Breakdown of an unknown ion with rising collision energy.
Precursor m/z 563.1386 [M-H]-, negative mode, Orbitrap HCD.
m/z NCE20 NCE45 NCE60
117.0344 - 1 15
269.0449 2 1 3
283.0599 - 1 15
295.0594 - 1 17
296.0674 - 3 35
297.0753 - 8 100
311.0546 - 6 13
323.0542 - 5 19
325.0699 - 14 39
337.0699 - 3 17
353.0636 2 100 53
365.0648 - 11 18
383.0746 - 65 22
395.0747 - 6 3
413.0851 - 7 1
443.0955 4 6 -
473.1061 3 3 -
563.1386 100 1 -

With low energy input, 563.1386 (C26H27O14-) is the prominent product ion; with high energy input, 297.0753 (C17H13O5-) is.
- Which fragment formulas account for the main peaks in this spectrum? 383.0746 C20H15O8-; 365.0648 C20H13O7-; 337.0699 C19H13O6-; 325.0699 C18H13O6-; 323.0542 C18H11O6-; 311.0546 C17H11O6-; 297.0753 C17H13O5-; 296.0674 C17H12O5-
- State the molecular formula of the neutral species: C26H28O14
- Structure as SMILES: O=c1cc(-c2ccc(O)cc2)oc2c(C3OC(CO)C(O)C(O)C3O)c(O)c(C3OCC(O)C(O)C3O)c(O)c12
- Compound: Corymboside
- Found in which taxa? Passiflora incarnata, Vicia faba and others
